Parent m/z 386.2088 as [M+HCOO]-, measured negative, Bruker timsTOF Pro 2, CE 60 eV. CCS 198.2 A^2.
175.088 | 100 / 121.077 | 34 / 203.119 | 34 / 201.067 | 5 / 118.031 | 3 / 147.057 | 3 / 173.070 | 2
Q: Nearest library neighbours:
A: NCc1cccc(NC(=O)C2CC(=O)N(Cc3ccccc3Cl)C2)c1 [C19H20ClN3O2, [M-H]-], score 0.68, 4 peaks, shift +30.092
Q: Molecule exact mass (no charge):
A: 341.2103
Q: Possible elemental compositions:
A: C20H27N3O2 (+0.8 ppm), C13H27N9S (-1.2 ppm), C10H25F2N9O2 (+2.0 ppm), C17H28FN3O3 (-2.6 ppm), C19H32ClNO2 (-4.6 ppm); 28 CHNOPSFCl formulas within 10 ppm
Q: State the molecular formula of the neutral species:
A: C20H27N3O2
Q: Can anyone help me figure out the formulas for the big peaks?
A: 203.119 C12H15N2O-; 201.067 C11H9N2O2-; 175.088 C10H11N2O-; 121.077 C7H9N2-
Q: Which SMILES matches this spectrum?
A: O=C(NCc1cccc(NC(=O)C2CCC2)c1)NCC1CC=CCC1
